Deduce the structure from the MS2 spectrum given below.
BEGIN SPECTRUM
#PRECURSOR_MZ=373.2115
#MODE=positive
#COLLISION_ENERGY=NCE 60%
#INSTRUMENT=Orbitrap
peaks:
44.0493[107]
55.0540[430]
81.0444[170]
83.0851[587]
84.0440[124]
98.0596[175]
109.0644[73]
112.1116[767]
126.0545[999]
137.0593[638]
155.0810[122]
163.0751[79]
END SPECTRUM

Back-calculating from [M+H]+, 373.2115 - 1.0073 yields a neutral mass of 372.2042 Da.
The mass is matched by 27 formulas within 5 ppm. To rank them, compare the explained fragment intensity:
C16H29ClN6O2 +0.5 ppm, 100%
C15H29N6O3P +0.9 ppm, 100%
C21H28N2O4 -1.8 ppm, 100%
C14H25FN8O3 +2.3 ppm, 100%
Equal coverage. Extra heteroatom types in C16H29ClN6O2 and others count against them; C21H28N2O4 stands (-1.8 ppm, RDBE 9).
My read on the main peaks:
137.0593 C8H9O2+, loss of C13H20N2O2
126.0545 C6H8NO2+, loss of C15H21NO2
112.1116 C7H14N+, loss of C14H15NO4
83.0851 C6H11+, loss of C15H18N2O4
55.0540 C4H7+, loss of C17H22N2O4
Cleavage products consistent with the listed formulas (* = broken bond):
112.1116 *CN(*)C1CCCCC1
83.0851 *C1CCCCC1
Compound: COc1ccc2c(c1)OCCN(C(=O)C1CC(=O)N(C3CCCCC3)C1)C2; Formula: C21H28N2O4
